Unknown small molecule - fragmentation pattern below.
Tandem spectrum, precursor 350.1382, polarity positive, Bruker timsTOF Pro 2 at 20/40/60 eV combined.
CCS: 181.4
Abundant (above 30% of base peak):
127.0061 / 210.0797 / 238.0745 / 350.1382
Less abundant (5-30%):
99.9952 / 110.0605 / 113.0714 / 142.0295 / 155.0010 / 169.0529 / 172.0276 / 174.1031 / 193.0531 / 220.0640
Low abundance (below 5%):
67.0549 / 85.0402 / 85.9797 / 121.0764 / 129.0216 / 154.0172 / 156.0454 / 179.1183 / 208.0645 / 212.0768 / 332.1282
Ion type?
[M+H]+
Give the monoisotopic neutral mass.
349.1306
Ion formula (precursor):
C16H21ClN5O2+
Q: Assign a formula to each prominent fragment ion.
238.0745 C11H13ClN3O+; 220.0640 C11H11ClN3+; 210.0797 C10H13ClN3+; 127.0061 C5H4ClN2+; 113.0714 C5H9N2O+
m/z 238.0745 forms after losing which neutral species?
C5H8N2O
Determine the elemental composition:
C16H20ClN5O2
How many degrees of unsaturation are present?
9
What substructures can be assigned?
amide, pyrazole, pyrimidine, aryl chloride
Output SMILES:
CCn1cc(OC2CCCC2NC(=O)c2nc(C)ncc2Cl)cn1
